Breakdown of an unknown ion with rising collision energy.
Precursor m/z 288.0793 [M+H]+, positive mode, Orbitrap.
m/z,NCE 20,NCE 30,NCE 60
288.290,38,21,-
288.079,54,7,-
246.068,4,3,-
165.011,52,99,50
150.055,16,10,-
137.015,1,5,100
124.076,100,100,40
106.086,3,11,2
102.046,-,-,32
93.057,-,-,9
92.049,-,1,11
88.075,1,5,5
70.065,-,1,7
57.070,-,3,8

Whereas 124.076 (C7H10NO+) is the most intense fragment under gentle conditions, 137.015 (C8H6Cl+) prevails under harsh ones.
Question: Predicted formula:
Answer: C16H14ClNO2
Question: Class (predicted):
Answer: Cinnamic acids and derivatives / Cinnamic acid amides
Question: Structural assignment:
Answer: COc1cccc(NC(=O)C=Cc2ccc(Cl)cc2)c1
